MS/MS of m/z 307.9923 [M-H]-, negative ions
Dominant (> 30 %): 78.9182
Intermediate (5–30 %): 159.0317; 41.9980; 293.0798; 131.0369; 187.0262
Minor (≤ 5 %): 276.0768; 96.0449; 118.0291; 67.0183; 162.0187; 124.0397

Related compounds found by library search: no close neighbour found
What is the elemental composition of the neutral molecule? C13H12BrNO3
Molecular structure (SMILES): O=C(NCC(O)c1ccoc1)c1ccccc1Br
MS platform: Orbitrap ID-X
Energy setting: 60% (normalized)
